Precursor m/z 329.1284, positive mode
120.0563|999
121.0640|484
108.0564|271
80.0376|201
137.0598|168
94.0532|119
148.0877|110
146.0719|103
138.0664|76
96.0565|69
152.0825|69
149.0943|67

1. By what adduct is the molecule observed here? [M+H]+
2. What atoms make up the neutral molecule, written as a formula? C13H20N4O4S
3. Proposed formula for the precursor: C13H21N4O4S+
4. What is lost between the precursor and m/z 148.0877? C5H11NO4S
5. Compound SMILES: COC1CC(CNS(=O)(=O)C2COC2)N(c2ccncn2)C1
6. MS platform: Bruker timsTOF Pro 2
7. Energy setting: 60 eV
8. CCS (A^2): 168.8
